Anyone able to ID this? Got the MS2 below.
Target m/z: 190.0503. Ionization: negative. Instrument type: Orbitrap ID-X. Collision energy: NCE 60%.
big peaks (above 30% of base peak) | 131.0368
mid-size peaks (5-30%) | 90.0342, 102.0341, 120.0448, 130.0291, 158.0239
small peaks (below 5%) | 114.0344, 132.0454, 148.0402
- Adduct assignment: [M-H]-
- Theoretical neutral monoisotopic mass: 191.0582
- The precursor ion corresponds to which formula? C10H8NO3-
- Dominant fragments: 158.0239 C9H4NO2-; 148.0402 C8H6NO2-; 131.0368 C8H5NO-; 130.0291 C8H4NO-; 102.0341 C7H4N-
- What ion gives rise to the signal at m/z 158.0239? C9H4NO2-
- Which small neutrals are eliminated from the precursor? CH4O (methanol) to 158.0239
- So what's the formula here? C10H9NO3
- Double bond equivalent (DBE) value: 7
- What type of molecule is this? Organoheterocyclic compounds / Indoles and derivatives
- NPClassifier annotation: Alkaloids / Tryptophan alkaloids / Simple indole alkaloids
- Functional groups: ester; phenol; methoxy; benzene ring; indole
- Please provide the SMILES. COC(=O)c1c[nH]c2ccc(O)cc12
- Assigned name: Methyl 5-hydroxy-1H-indole-3-carboxylate
